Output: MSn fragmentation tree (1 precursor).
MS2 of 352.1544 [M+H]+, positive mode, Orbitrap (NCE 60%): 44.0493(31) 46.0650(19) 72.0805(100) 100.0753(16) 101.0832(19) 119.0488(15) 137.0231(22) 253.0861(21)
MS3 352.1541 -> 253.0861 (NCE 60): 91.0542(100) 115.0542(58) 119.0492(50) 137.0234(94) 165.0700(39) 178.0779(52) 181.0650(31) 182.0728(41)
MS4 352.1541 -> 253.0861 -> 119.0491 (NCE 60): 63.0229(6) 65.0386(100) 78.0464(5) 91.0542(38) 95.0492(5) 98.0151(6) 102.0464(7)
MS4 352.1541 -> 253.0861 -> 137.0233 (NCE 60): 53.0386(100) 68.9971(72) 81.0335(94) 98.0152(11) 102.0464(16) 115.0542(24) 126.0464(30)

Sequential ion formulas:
C21H22NO4+ -(C5H9NO)-> C16H13O3+ -(C8H6O2)-> C8H7O+
{"formula": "C21H21NO4", "name": "IMT1", "smiles": "O(c1ccc2c(-c3ccccc3C)cc(=O)oc2c1)C(C)C(=O)N(C)C"}
